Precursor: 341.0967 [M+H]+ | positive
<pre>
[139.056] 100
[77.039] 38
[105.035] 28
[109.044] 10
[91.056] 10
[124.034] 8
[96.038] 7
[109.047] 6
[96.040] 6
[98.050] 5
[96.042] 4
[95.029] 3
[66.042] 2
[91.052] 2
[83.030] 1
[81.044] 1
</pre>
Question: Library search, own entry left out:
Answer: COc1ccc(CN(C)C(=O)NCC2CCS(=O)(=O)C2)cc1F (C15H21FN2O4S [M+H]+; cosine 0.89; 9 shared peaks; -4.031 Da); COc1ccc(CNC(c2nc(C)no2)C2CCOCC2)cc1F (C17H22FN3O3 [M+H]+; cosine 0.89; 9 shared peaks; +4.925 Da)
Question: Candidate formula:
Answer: C15H17FN2O4S
Question: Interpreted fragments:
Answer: 139.056 C8H8FO+, 124.034 C7H8S+, 96.038 C6H5F+, 95.029 C6H4F+, 77.039 C6H5+
Question: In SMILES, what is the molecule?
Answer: COc1ccc(CS(=O)C(C)C(=O)Nc2cc(C)no2)cc1F
Question: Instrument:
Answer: Bruker timsTOF Pro 2
Question: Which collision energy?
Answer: 60 eV
Question: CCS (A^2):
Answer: 163.7
